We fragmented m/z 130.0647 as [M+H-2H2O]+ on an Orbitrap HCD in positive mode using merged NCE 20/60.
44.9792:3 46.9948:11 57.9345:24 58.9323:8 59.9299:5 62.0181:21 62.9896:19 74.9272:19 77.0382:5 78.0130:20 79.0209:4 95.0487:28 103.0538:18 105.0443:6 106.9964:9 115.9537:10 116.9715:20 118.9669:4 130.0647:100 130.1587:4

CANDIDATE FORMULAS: C9H11NO2 (-2.6 ppm), C4H12ClN5 (+2.6 ppm)
FORMULA: C9H11NO2
NEUTRAL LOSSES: CHN (hydrogen cyanide) to 103.0538
GROUPS: carboxylic acid
SMILES: O=C(O)c1cc[nH]c1C1CCC1
NAME: 2-cyclobutyl-1H-pyrrole-3-carboxylic acid
